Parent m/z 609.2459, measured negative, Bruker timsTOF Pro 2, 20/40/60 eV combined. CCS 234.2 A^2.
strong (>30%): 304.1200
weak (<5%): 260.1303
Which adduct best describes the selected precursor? [2M-H]-
Neutral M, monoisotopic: 305.1263
Formula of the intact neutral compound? C16H19NO5
Structure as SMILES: C1COCc2ccc(C(=O)N3CC(C)OC(C(=O)O)C3)cc21
Compound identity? rac-(2R,6R)-4-(3,4-dihydro-1H-2-benzopyran-6-carbonyl)-6-methylmorpholine-2-carboxylic acid
